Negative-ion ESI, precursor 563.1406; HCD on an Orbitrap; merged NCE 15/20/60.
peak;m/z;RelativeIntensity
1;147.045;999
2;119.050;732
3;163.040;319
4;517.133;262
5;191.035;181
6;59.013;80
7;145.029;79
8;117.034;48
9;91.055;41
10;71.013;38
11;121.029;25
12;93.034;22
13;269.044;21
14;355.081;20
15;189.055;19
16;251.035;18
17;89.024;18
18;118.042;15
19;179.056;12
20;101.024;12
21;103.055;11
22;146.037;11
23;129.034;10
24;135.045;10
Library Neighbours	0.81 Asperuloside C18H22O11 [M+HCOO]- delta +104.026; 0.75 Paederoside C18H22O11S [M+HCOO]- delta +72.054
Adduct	[M+HCOO]-
Candidate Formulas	C25H26O12 (-0.1 ppm), C23H27F4N2O3PS (+1.5 ppm), C22H18N10O6 (+2.5 ppm); 283 CHNOPSFCl formulas within 5 ppm
Formula	C25H26O12
Fragments	517.133 C25H25O12-, 191.035 C10H7O4-, 163.040 C9H7O3-, 147.045 C9H7O2-, 145.029 C9H5O2-, 119.050 C8H7O-, 117.034 C8H5O-, 59.013 C2H3O2-
Diagnostic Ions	163.040 = coumarate; 59.013 = acetate or sugar cross-ring ion
Np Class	Terpenoids / Monoterpenoids
Smiles	O=C(C=Cc1ccc(O)cc1)OCC1=CC2OC(=O)C3=COC(OC4OC(CO)C(O)C(O)C4O)C1C32
Name	10-O-Coumaroyl-10-O-deacetylasperuloside
Reported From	Daphniphyllum himalense, Daphniphyllum himalaense, Daphniphyllum angustifolium
